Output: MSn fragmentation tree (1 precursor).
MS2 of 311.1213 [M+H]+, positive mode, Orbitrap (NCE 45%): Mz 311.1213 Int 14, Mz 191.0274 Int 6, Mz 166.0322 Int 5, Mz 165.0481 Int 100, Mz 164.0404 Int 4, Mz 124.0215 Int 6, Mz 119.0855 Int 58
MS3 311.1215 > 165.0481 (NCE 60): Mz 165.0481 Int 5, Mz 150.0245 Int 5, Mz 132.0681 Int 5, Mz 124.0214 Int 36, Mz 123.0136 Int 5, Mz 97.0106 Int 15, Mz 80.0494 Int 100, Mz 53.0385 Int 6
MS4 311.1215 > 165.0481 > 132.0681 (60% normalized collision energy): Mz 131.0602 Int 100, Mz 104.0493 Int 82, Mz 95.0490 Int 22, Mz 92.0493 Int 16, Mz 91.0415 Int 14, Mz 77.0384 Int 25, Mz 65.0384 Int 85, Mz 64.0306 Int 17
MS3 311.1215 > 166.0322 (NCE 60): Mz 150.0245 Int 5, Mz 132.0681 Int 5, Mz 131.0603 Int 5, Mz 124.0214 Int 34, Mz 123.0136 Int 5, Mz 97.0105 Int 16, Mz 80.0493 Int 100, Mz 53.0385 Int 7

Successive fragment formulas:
C18H19N2OS+ -(C10H10O)-> C8H9N2S+ -(HS)-> C8H8N2+
FORMULA	C18H18N2OS
SMILES	C(C(=O)Nc1ccc2sc(C)nc2c1)c1ccc(C)cc1C
